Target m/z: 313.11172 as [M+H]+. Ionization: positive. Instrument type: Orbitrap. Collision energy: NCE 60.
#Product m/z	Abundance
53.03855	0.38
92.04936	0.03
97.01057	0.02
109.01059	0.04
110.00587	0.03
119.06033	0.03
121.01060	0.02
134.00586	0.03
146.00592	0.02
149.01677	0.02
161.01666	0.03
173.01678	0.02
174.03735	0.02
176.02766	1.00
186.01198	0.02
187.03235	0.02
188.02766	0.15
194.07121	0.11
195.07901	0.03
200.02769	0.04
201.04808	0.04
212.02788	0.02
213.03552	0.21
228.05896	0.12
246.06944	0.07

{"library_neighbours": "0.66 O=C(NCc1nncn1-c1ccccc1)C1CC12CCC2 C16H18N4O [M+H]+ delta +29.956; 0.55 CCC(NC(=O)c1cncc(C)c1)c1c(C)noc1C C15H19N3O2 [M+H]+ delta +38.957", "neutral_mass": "312.1045", "formula": "C16H16N4OS", "class": "Organoheterocyclic compounds > Pyrazolopyrimidines > Pyrazolo1,5-apyrimidines", "smiles": "CCc1cc(C(=O)NC2CC2)nc2cc(-c3ccsc3)nn12", "name": "N-CYCLOPROPYL-7-ETHYL-2-(THIOPHEN-3-YL)PYRAZOLO[1,5-A]PYRIMIDINE-5-CARBOXAMIDE"}
